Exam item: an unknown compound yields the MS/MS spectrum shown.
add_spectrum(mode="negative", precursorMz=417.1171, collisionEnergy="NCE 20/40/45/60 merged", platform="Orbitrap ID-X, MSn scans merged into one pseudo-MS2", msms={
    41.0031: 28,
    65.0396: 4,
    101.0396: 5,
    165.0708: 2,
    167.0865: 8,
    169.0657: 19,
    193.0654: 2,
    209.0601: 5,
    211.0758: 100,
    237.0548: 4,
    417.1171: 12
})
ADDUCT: [M-H]-
PRECURSOR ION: C21H21O9-
FORMULA: C21H22O9
RDBE: 11
CLASS: Phenylpropanoids and polyketides / Stilbenes
GROUPS: ester, phenol, alcohol, glycoside, benzene ring
SMILES: O=C(OC1OC(CO)C(O)C(O)C1O)c1c(O)cc(O)cc1C=Cc1ccccc1
